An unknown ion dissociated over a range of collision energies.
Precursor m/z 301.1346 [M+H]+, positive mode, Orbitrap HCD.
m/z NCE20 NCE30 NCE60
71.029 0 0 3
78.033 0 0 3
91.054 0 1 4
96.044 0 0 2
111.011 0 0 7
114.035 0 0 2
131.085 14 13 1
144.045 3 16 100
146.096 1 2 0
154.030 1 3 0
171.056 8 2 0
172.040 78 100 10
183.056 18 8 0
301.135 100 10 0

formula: C17H17FN2O2
smiles: COc1cnc(C(=O)N2CCC(c3ccccc3)C2)c(F)c1
name: 3-fluoro-5-methoxy-2-(3-phenylpyrrolidine-1-carbonyl)pyridine
